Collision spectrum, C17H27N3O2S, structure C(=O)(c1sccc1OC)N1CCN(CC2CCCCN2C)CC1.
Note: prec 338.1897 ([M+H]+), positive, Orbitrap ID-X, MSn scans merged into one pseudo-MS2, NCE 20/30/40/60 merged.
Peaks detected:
41.0386(2%) C3H5+; 42.0339(5%) C2H4N+; 44.0495(5%) C2H6N+; 55.0542(6%) C4H7+; 56.0495(3%) C3H6N+; 58.0651(35%) C3H8N+; 68.0494(4%) C4H6N+; 70.0651(9%) C4H8N+; 84.0808(4%) C5H10N+; 112.1119(100%) C7H14N+; 141.0006(4%) C6H5O2S+; 338.1895(11%) C17H28N3O2S+
